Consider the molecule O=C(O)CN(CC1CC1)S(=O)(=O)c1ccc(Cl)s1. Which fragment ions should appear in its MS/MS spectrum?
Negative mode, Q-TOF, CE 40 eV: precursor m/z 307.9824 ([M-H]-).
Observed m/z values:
DOMINANT (> 30 %)	116.9575 [C4H2ClS-]
INTERMEDIATE (5–30 %)	214.0003 [C8H8NO2S2-] 80.9810 [C4HS-]
MINOR (≤ 5 %)	180.9182 [C4H2ClO2S2-]
CCS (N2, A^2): 164.2
